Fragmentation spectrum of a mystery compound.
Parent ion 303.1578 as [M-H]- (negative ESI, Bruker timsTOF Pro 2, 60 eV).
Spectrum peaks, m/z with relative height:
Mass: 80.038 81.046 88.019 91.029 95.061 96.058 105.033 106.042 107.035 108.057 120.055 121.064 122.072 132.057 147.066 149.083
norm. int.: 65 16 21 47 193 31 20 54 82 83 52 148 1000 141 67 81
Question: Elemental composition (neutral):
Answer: C14H20N6O2
Question: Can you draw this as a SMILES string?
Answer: C1(OC)CC(c2nc(C)n[nH]2)N(C(=O)c2cc(CC)n[nH]2)C1
